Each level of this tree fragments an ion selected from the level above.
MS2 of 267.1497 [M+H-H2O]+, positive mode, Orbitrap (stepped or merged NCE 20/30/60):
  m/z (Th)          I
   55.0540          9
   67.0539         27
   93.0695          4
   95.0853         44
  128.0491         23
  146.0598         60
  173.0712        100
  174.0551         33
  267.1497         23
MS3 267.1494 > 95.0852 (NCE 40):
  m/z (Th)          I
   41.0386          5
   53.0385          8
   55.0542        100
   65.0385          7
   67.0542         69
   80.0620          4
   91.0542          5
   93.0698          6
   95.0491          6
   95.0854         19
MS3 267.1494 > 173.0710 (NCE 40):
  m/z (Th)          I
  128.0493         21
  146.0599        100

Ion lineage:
C17H19N2O+ -(C10H8N2O)-> C7H11+
C17H19N2O+ -(C7H10)-> C10H9N2O+
formula	C17H20N2O2
smiles	O=C(NCC1(O)CCCCC1)c1ccc2ccccc2n1
